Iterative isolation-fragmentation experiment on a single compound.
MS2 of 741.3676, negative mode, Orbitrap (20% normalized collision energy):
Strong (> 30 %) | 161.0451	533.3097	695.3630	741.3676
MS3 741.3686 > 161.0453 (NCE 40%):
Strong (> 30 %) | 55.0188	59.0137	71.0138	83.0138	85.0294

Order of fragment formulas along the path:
C37H57O15- -(C31H48O10)-> C6H9O5-
Q: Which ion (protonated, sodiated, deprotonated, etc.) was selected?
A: [M+HCOO]-
Q: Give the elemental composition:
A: C36H56O13
Q: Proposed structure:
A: COC1CC(OC2CCC3(C)C4CCC5(C)C(C6=CC(=O)OC6)CCC5(O)C4CCC3(O)C2)OC(C)C1OC1OC(CO)C(O)C(O)C1O
Q: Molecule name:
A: Periplocin
